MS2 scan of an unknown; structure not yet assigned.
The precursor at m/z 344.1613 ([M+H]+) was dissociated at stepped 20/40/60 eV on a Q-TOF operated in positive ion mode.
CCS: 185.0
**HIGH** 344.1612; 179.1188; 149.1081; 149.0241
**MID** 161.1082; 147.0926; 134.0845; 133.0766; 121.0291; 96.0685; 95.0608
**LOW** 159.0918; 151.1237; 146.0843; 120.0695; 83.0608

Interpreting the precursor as [M+H]+ gives M = 344.1613 - 1.0073, i.e. 343.1540 Da.
10 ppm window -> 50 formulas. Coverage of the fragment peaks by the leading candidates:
C15H22FN3O5 -0.9 ppm, 98%
C18H21N3O4 +2.4 ppm, 98%
C12H22N7O3P +5.4 ppm, 99%
C11H18FN9O3 +6.9 ppm, 99%
Candidate C18H21N3O4 preferred (+2.4 ppm, RDBE 10); candidates such as C12H22N7O3P achieve the same coverage only with more heteroatom kinds.
The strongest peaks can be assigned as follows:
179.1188 C10H15N2O+, loss of C8H7NO3
161.1082 C10H13N2+, loss of C8H9NO4
149.1081 C9H13N2+, loss of C9H9NO4
149.0241 C8H5O3+, loss of C10H17N3O
147.0926 C9H11N2+, loss of C9H11NO4
133.0766 C8H9N2+, loss of C10H13NO4
121.0291 C7H5O2+, loss of C11H17N3O2
96.0685 C5H8N2+, loss of C13H14NO4
95.0608 C5H7N2+, loss of C13H15NO4
Structural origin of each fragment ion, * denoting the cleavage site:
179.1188 *C(c1nccn1C)C1CCOCC1
149.0241 *C(=O)c1ccc2c(c1)OCO2
121.0291 *c1ccc2c(c1)OCO2
96.0685 *C(*)c1nccn1C
The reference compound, Cn1ccnc1C(NC(=O)c1ccc2c(c1)OCO2)C1CCOCC1, has the formula C18H21N3O4.
